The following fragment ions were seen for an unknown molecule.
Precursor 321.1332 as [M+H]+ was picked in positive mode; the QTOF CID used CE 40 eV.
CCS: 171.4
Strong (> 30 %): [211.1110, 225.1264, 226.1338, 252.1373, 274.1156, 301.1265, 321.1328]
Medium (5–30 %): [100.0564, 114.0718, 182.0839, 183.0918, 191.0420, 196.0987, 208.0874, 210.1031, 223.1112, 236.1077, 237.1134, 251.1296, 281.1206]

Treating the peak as [M+H]+ leaves a neutral of 321.1332 - 1.0073 = 320.1259 Da.
Considering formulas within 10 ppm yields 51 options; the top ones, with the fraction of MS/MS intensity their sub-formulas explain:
C11H21FN6S2 +1.9 ppm, 84%
C16H15F3N4 +3.3 ppm, 99%
C10H17FN6O5 +4.6 ppm, 86%
C9H18FN8O2P -4.7 ppm, 89%
We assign C16H15F3N4, which fits the MS/MS peaks best (+3.3 ppm; RDBE = 10).
Taking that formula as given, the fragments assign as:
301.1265 C16H15F2N4+, loss of hydrogen fluoride (FH)
281.1206 C16H14FN4+, loss of F2H2
252.1373 C15H16N4+, loss of CF3
251.1296 C15H15N4+, loss of CHF3
237.1134 C14H13N4+, loss of C2H3F3
236.1077 C14H12N4+, loss of C2H4F3
210.1031 C13H12N3+, loss of C3H4F3N
208.0874 C13H10N3+, loss of C3H6F3N
Give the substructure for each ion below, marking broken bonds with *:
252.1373 *c1nn2c(N(C)C)cc(C)nc2c1-c1ccccc1
251.1296 *c1nn2c(N(C)C)cc(C)nc2c1-c1ccccc1
210.1031 *c1nn2c(*)cc(C)nc2c1-c1ccccc1
208.0874 *c1nn2c(*)cc(C)nc2c1-c1ccccc1
Spectrum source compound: Cc1cc(N(C)C)n2nc(C(F)(F)F)c(-c3ccccc3)c2n1, C16H15F3N4.
